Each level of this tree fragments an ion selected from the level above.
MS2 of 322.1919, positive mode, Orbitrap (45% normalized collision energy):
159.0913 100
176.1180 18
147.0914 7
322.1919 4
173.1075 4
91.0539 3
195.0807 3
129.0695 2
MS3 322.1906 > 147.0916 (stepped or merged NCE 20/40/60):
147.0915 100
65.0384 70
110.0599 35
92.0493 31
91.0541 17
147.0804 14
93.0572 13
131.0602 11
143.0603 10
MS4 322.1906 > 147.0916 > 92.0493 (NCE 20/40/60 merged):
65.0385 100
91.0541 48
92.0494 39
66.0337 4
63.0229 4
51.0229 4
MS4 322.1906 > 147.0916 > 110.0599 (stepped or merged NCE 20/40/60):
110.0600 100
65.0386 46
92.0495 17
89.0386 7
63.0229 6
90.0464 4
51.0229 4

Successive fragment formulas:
C20H24N3O+ -(C11H13NO)-> C9H11N2+ -(C3H5N)-> C6H6N+
ADDUCT: [M+H]+
FORMULA: C20H23N3O
SMILES: Cc1cccn2cc(CCNC(=O)CCCc3ccccc3)nc12
